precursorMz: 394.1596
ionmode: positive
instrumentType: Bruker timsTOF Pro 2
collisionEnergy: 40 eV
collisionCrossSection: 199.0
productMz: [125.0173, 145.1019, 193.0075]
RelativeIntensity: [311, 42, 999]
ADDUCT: [M+H]+
CANDIDATE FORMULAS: C22H23N3O2S (+3.1 ppm), C15H20FN9OS (+7.0 ppm), C27H23NS (-7.1 ppm), C16H25F6NOS (-9.6 ppm); 118 CHNOPSFCl formulas within 10 ppm
FORMULA: C22H23N3O2S
PRECURSOR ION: C22H24N3O2S+
FRAGMENTS: 193.0075 C8H5N2O2S+; 145.1019 C11H13+; 125.0173 C5H5N2S+
SMILES: c12ncc(C(=O)N(C3CC3)C3CC(c4ccccc4C)C3)c(=O)n1c(C)cs2
NAME: N-cyclopropyl-3-methyl-N-[3-(2-methylphenyl)cyclobutyl]-5-oxo-5H-[1,3]thiazolo[3,2-a]pyrimidine-6-carboxamide
